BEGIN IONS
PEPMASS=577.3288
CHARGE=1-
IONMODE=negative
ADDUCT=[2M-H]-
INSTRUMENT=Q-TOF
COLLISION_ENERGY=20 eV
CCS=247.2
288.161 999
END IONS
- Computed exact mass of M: 289.1678
- What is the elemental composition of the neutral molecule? C17H23NO3
